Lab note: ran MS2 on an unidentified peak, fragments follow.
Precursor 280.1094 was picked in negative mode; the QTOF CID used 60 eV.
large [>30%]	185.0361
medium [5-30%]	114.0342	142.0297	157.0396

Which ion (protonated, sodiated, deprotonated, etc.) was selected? [M-H]-. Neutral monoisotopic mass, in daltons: 281.1164. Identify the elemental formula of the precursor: C16H14N3O2-. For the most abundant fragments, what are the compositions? 185.0361 C10H5N2O2-; 157.0396 C9H5N2O-; 142.0297 C9H4NO-; 114.0342 C8H4N-. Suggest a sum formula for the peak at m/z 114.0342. C8H4N-. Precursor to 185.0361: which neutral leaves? C6H9N. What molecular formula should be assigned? C16H15N3O2. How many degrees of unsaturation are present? 11. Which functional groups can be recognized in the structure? amide; nitrile; benzene ring; pyridine. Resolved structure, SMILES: CC1CC(C#N)(C(=O)Nc2ccc3cc[nH]c(=O)c3c2)C1. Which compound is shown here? 1-cyano-3-methyl-N-(1-oxo-1,2-dihydroisoquinolin-7-yl)cyclobutane-1-carboxamide.
